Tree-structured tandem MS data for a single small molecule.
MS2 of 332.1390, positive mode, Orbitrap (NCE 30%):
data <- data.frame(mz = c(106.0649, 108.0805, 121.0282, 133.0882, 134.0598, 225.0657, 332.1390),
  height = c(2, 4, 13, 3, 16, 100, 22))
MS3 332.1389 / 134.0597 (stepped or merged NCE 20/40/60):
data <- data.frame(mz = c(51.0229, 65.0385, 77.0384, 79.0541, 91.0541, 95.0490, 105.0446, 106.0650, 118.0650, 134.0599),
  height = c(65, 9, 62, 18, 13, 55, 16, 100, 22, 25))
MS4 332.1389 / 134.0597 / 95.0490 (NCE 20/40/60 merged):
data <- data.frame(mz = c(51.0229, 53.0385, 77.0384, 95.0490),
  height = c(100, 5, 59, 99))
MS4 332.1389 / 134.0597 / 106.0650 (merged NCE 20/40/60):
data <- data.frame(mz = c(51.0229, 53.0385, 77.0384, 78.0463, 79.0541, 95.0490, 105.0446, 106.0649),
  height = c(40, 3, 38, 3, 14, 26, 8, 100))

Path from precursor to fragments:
C20H18N3O2+, minus C12H10N2O gives C8H8NO+, minus C2HN gives C6H7O+
C20H18N3O2+, minus C12H10N2O gives C8H8NO+, minus CO gives C7H8N+
- Identify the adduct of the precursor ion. [M+H]+
- Which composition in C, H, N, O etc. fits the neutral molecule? C20H17N3O2
- Best-matching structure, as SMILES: CN(C(=O)c1ccc(NC(=O)c2ccncc2)cc1)c1ccccc1
